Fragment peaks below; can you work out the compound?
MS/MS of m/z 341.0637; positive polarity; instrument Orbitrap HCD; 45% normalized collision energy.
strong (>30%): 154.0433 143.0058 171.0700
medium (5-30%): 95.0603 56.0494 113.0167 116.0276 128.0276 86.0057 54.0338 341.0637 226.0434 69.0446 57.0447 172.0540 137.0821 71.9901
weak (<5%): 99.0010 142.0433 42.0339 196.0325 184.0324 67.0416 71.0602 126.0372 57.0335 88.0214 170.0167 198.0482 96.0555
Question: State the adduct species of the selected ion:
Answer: [M+H]+
Question: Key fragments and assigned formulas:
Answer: 171.0700 C6H11N4S+, 154.0433 C6H8N3S+, 143.0058 C7H5ClF+
Question: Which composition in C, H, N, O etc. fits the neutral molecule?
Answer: C14H14ClFN4OS
Question: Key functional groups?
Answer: amide, aniline nitrogen, benzene ring, aryl fluoride, aryl chloride
Question: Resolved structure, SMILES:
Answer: Cc1nnc(N2CC(NC(=O)Cc3c(F)cccc3Cl)C2)s1
